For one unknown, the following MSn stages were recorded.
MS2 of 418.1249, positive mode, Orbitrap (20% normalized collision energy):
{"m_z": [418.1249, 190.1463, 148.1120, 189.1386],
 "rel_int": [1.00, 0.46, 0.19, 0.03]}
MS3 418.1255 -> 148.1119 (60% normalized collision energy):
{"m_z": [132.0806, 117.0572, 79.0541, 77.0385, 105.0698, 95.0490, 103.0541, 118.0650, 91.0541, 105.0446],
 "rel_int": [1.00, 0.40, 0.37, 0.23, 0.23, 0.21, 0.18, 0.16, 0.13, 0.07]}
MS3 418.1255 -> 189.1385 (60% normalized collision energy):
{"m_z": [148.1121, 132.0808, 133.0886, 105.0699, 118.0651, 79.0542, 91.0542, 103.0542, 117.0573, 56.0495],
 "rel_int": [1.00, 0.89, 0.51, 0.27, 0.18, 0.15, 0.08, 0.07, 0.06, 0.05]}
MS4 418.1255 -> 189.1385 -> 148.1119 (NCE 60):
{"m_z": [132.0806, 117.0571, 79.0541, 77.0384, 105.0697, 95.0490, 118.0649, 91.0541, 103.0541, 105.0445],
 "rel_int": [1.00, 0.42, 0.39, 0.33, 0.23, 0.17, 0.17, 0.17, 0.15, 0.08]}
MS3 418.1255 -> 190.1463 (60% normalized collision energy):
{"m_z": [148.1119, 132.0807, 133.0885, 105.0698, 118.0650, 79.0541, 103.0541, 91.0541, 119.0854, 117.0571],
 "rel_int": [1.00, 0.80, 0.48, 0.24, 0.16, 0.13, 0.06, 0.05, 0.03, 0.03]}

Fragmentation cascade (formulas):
C20H24N3O3S2+ -(C10H10N2O3S2)-> C10H14N+
C20H24N3O3S2+ -(C8H7NO3S2)-> C12H17N2+ -(C2H3N)-> C10H14N+
C20H24N3O3S2+ -(C8H6NO3S2)-> C12H18N2+
Adduct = [M+H]+
Formula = C20H23N3O3S2
Smiles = Cc1ccc(N2CCN(S(=O)(=O)c3cc(-c4cc(C)no4)cs3)CC2)c(C)c1
Name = 1-(2,4-DIMETHYLPHENYL)-4-{[4-(3-METHYL-1,2-OXAZOL-5-YL)THIOPHEN-2-YL]SULFONYL}PIPERAZINE
